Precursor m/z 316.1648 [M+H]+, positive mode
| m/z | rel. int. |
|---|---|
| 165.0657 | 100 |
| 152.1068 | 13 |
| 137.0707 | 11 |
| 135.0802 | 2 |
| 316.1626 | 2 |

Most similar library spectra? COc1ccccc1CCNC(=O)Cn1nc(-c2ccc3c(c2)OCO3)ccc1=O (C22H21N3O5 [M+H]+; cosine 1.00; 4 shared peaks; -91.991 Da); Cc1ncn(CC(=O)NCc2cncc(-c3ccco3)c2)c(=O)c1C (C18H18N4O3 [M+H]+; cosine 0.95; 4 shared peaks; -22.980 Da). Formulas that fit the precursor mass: C12H21F4N3O2 (+1.7 ppm), C15H23F2N3S (-1.8 ppm), C17H21N3O3 (-2.4 ppm), C8H23FN7O3P (-2.8 ppm), C9H23ClFN7O2 (-3.3 ppm); 16 CHNOPSFCl formulas within 5 ppm. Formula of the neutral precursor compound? C17H21N3O3. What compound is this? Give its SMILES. c1(CCNC(=O)C(C)n2nc(C)ccc2=O)ccccc1OC. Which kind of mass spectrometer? Orbitrap ID-X. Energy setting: 15% (normalized).
